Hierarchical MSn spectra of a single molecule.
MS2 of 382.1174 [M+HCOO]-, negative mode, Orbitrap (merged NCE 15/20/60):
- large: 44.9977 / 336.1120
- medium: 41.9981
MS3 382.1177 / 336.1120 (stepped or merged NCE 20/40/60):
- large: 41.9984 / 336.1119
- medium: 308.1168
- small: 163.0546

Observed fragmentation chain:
C17H21ClN3O5-, minus CH2O2 gives C16H19ClN3O3-
{"formula": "C16H20ClN3O3", "smiles": "CC1CCN(C(=O)c2cc(N3CCNC3=O)ccc2Cl)CC1O"}
